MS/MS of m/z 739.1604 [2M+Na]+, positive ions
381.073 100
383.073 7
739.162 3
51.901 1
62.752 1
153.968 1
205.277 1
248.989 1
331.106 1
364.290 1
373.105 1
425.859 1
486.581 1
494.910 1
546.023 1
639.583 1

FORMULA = C16H20Cl2N2O3
SMILES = COc1cc(Cl)c(Cl)cc1C(=O)N1CCC(N2CCOCC2)C1
NAME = 4-[1-(4,5-dichloro-2-methoxybenzoyl)pyrrolidin-3-yl]morpholine
INSTRUMENT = Bruker timsTOF Pro 2
COLLISION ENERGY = stepped 20/40/60 eV
CCS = 272.7
